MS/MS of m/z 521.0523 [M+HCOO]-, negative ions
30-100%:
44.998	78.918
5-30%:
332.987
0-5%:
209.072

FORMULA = C22H19BrF2N2O3
PRECURSOR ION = C23H20BrF2N2O5-
CLASS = Benzoic acids and derivatives
SMILES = CNC(=O)c1ccc(C)c(-n2c(C)cc(OCc3ccc(F)cc3F)c(Br)c2=O)c1
INSTRUMENT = Orbitrap ID-X
COLLISION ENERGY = NCE 60%
